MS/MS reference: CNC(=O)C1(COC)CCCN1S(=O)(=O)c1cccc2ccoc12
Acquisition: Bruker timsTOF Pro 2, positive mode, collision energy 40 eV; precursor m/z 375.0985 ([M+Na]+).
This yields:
S (> 30 %): 149.0697 136.0739
M (5–30 %): 204.9945 193.0964
Ion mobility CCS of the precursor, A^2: 181.5
